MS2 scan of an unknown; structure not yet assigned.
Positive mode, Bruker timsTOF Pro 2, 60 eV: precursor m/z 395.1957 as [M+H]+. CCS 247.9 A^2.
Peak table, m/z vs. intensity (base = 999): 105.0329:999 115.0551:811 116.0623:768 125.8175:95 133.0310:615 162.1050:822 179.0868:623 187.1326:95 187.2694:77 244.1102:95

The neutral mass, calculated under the [M+H]+ assumption, is 395.1957 - 1.0073 = 394.1884 Da.
Candidate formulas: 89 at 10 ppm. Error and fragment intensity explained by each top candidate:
C17H27N6O3P +0.5 ppm, 97%
C16H23FN8O3 +1.8 ppm, 97%
C23H26N2O4 -2.1 ppm, 97%
C22H29F2O2P +2.8 ppm, 97%
C16H26N8O2S -3.9 ppm, 97%
Tie-break: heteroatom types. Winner C23H26N2O4 (-2.1 ppm, RDBE 12); runner-up C17H27N6O3P needs more element kinds.
Fragment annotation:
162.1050 C11H14O+, loss of C12H13N2O3
133.0310 C8H5O2+, loss of C15H22N2O2
116.0623 C9H8+, loss of C14H19N2O4
115.0551 C9H7+, loss of C14H20N2O4
105.0329 C7H5O+, loss of C16H22N2O3; benzoyl
Matched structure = N-cyclopropyl-3-(7,8-dimethoxy-2,3,4,5-tetrahydro-1H-3-benzazepine-3-carbonyl)benzamide, C23H26N2O4, COc1cc2c(cc1OC)CCN(C(=O)c1cccc(C(=O)NC3CC3)c1)CC2
